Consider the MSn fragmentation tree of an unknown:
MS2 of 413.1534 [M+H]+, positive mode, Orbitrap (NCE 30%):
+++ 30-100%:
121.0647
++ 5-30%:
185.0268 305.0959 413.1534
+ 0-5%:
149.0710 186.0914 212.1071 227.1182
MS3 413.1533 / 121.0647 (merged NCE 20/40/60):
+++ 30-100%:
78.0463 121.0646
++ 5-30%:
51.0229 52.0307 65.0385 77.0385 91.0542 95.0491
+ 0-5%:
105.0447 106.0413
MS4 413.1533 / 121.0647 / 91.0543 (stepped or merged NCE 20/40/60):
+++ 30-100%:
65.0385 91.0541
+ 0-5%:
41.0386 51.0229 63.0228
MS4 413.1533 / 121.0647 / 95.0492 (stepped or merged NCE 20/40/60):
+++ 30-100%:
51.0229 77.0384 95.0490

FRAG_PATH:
C22H25N2O4S+, minus C14H16N2O3S gives C8H9O+, minus CH2O gives C7H7+
C22H25N2O4S+, minus C14H16N2O3S gives C8H9O+, minus C2H2 gives C6H7O+
Composition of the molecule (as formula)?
C22H24N2O4S
2D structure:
COc1ccc(C2c3cccn3CCN2S(=O)(=O)c2ccc(OC)c(C)c2)cc1
